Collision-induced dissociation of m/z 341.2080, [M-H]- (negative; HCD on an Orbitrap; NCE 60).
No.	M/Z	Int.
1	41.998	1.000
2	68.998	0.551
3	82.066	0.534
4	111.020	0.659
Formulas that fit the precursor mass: C17H30N2O5 (-0.6 ppm), C23H28F2 (-1.8 ppm), C14H31FN2O6 (-3.9 ppm); 14 CHNOPSFCl formulas within 5 ppm. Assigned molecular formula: C17H30N2O5. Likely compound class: Organoheterocyclic compounds > Epoxides > Oxirane carboxylic acids and derivatives. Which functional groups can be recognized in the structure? ester, amide, epoxide. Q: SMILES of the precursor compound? CCOC(=O)C1OC1C(=O)NC(CC(C)C)C(=O)NCCC(C)C. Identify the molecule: Aloxistatin.
